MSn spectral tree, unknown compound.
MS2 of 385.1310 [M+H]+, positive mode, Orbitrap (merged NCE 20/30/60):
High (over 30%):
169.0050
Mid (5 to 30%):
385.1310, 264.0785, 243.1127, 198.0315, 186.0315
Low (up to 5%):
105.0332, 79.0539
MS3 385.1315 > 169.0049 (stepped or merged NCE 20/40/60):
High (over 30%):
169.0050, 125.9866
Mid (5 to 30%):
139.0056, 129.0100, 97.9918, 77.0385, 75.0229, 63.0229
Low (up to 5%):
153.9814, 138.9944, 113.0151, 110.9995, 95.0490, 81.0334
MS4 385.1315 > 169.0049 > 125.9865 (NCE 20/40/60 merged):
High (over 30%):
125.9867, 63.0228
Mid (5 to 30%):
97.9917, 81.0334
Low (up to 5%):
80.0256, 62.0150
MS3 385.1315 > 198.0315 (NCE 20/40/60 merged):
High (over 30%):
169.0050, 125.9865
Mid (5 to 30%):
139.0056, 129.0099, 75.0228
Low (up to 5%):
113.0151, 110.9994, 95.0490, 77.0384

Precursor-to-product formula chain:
C21H22ClN2O3+ -(C13H16N2O)-> C8H6ClO2+ -(C2H3O)-> C6H3ClO+
C21H22ClN2O3+ -(C12H13NO)-> C9H9ClNO2+
Formula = C21H21ClN2O3
Smiles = COc1cc(Cl)ccc1C(=O)N1CC2CC(NC(=O)c3ccccc3)C1C2
